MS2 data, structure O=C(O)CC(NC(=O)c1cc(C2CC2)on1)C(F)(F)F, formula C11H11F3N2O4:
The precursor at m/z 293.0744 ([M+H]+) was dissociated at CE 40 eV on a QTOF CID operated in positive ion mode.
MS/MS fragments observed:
	Ion at 68.9958, int. 3
	Ion at 69.0347, int. 3
	Ion at 95.0109, int. 8
	Ion at 109.0683, int. 3
	Ion at 123.0062, int. 19
	Ion at 136.0396, int. 100
	Ion at 153.0664, int. 7
	Ion at 154.0506, int. 3
